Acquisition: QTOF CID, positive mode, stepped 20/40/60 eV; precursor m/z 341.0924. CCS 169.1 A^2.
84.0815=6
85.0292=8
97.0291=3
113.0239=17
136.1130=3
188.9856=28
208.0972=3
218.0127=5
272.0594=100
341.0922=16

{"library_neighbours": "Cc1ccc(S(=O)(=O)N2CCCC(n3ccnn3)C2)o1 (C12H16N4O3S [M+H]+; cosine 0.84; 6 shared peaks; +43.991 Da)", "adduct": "[M+H]+", "neutral_mass": "340.0841", "formula": "C13H16N4O5S", "fragments": "272.0594 C11H14NO5S+, 188.9856 C6H5O5S+, 113.0239 C5H5O3+", "smiles": "Cc1cc(S(=O)(=O)N2CCCC(n3ccnn3)C2)oc1C(=O)O"}
